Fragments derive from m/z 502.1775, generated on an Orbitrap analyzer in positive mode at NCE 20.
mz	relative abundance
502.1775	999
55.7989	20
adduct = [M+H]+
candidate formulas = C28H24FN3O5 (+0.4 ppm), C21H29F6N3S2 (-1.0 ppm), C21H30ClFN5O4P (-1.1 ppm), C21H27ClF3N7S (+2.6 ppm); 177 CHNOPSFCl formulas within 5 ppm
formula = C28H24FN3O5
